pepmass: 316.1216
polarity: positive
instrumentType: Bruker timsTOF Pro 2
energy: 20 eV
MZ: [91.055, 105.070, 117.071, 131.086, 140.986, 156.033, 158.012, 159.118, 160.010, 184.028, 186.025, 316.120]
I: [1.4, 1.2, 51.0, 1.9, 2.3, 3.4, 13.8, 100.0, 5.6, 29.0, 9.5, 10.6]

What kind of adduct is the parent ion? [M+H]+
Molecular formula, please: C17H18ClN3O
Elucidated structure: CC1CC(c2ccccc2)C(C)N1C(=O)c1ncncc1Cl
